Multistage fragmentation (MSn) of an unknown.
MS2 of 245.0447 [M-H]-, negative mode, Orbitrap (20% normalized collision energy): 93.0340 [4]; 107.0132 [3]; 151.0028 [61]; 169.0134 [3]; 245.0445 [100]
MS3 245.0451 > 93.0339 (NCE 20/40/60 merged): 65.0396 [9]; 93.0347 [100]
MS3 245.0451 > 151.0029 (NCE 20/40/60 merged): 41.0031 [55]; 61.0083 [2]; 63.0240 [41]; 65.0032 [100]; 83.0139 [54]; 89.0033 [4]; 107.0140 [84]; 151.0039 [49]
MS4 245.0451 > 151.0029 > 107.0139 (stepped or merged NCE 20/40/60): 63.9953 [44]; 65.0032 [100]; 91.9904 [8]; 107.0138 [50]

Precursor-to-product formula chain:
C13H9O5- -(C7H4O4)-> C6H5O-
C13H9O5- -(C6H6O)-> C7H3O4- -(CO2)-> C6H3O2-
FORMULA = C13H10O5
CLASS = Benzene and substituted derivatives
NP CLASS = Polyketides / Phloroglucinols / Acyl phloroglucinols
SMILES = c1cc(O)ccc1C(=O)c1c(O)cc(O)cc1O
NAME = iriflophenone
